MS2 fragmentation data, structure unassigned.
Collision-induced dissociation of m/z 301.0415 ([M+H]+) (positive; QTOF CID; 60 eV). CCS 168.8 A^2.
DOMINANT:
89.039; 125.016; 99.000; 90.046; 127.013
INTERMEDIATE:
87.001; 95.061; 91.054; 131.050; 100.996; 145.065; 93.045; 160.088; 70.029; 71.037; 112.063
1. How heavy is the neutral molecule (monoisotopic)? 300.0335
2. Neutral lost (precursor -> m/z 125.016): C5H8N2O3S
3. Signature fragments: 125.016 = chlorobenzyl
4. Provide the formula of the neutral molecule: C12H13ClN2O3S
5. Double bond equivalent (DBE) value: 7
6. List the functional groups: aniline nitrogen; sulfonamide; benzene ring; aryl chloride
7. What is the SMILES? Cc1ccc(S(=O)(=O)Nc2onc(C)c2C)cc1Cl
8. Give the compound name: 3-chloro-N-(3,4-dimethyl-1,2-oxazol-5-yl)-4-methylbenzene-1-sulfonamide
